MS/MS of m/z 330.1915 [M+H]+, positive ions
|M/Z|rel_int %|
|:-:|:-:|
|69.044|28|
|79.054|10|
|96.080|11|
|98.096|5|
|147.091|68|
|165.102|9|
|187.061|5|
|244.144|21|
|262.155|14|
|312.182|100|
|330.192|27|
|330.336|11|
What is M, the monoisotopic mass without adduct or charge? 329.1852. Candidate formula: C17H23N5O2. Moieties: amide; alcohol; pyrazole. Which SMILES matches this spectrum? O=C(NC1CC(Cn2cccn2)CC1O)c1[nH]ncc1C1CCC1. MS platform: Orbitrap ID-X. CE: 20% (normalized).
